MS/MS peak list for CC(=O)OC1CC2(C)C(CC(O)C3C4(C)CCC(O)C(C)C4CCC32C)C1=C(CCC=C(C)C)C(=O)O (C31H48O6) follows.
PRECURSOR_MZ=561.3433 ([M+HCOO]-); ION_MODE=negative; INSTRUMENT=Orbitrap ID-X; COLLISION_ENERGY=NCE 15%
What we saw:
59.0132	4
137.0234	5
455.3150	6
471.3466	3
515.3359	100
